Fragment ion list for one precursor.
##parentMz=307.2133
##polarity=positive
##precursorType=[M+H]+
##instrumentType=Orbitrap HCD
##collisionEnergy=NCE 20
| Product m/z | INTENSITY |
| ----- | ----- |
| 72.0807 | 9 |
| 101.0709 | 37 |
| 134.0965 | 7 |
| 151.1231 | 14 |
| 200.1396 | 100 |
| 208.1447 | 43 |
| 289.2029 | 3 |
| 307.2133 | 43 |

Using [M+H]+, the arithmetic 307.2133 - 1.0073 gives 306.2060 Da for M.
The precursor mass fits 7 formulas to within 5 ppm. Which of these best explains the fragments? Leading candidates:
C9H26N10S -0.8 ppm, 58%
C16H26N4O2 +1.5 ppm, 100%
C13H27FN4O3 -2.3 ppm, 70%
C11H27ClN8 +4.3 ppm, 24%
The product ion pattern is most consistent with C16H26N4O2 (mass error +1.5 ppm, RDBE 6).
Sub-formulas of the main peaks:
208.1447 C11H18N3O+, loss of C5H9NO
200.1396 C9H18N3O2+, loss of C7H9N
151.1231 C9H15N2+, loss of C7H12N2O2
101.0709 C4H9N2O+, loss of C12H18N2O
72.0807 C4H10N+, loss of C12H17N3O2; valine immonium
Solution: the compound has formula C16H26N4O2 and SMILES CC(C)C(N)C(=O)NCC(=O)NCCN(C)c1ccccc1.
Note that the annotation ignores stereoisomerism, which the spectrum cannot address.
